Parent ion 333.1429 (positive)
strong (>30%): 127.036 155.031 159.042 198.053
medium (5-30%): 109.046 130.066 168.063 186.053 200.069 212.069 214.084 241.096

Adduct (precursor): [M+H]+
Monoisotopic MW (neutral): 332.1348
Formula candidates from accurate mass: C11H21N6O4P (-1.7 ppm), C15H19F3N2O3 (+2.5 ppm), C17H26ClFOS (-6.2 ppm), C14H27ClF2O2S (-9.7 ppm); 63 CHNOPSFCl formulas within 10 ppm
Deduce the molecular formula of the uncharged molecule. C15H19F3N2O3
Propose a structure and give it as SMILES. O=C(C(OC)c1ccccc1C(F)(F)F)N1CCN(OC)CC1
Name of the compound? 2-methoxy-1-(4-methoxypiperazin-1-yl)-2-[2-(trifluoromethyl)phenyl]ethan-1-one
Instrument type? Bruker timsTOF Pro 2
Which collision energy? 60 eV
CCS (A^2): 164.6
